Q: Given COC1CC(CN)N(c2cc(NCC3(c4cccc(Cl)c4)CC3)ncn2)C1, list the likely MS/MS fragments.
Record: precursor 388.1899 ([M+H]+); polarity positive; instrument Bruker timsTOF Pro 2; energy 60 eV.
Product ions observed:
peak_mz;abundance
82.065;14
108.056;17
123.067;22
125.016;28
129.070;40
130.078;59
135.067;68
137.016;36
148.088;31
151.062;31
175.099;49
180.114;94
191.106;18
207.125;100
299.107;38
315.102;19
Ion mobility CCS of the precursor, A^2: 187.8
